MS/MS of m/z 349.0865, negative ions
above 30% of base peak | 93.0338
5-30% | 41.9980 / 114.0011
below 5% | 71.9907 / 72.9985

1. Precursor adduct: [M-H]-
2. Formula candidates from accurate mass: C16H18N2O5S (+0.4 ppm), C22H16F2S (-0.9 ppm), C10H19N6O4PS (+3.3 ppm), C10H21Cl2FN4O4 (+4.0 ppm); 60 CHNOPSFCl formulas within 5 ppm
3. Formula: C16H18N2O5S
4. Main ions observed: 41.9980 CNO-
5. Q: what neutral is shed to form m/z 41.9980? C15H17NO4S
6. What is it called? penicillin v
7. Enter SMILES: OC(=O)C1N2C(=O)C(NC(=O)COc3ccccc3)C2SC1(C)C
8. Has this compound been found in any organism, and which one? Sarocladium strictum
9. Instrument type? Orbitrap ID-X
10. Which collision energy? 60% (normalized)
